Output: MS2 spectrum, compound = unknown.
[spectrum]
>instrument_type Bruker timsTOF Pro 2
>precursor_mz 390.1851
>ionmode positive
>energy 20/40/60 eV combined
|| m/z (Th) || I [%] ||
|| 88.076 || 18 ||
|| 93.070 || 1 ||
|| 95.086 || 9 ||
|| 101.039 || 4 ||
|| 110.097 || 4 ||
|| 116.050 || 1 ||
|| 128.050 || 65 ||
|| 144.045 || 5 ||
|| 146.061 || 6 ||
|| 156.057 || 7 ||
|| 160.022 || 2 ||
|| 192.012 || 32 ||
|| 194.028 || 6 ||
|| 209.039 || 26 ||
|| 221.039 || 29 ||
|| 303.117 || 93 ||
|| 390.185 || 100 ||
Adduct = [M+H]+
Formula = C20H27N3O3S
Smiles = O=S(=O)(NCC1(N2CCOCC2)CCCCC1)c1cccc2cnccc12
Name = N-{[1-(morpholin-4-yl)cyclohexyl]methyl}isoquinoline-5-sulfonamide
